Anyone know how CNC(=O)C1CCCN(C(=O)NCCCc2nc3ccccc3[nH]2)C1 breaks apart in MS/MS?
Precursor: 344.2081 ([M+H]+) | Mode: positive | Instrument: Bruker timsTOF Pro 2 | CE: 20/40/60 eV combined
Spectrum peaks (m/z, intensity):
strong (>30%): 143.1184 [C7H15N2O+] 159.0922 [C10H11N2+] 202.0981 [C11H12N3O+]
medium (5-30%): 84.0810 [C5H10N+] 112.0760 [C6H10NO+] 114.0917 [C6H12NO+] 131.0607 [C8H7N2+] 344.2080 [C18H26N5O2+]
Collision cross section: 184.9
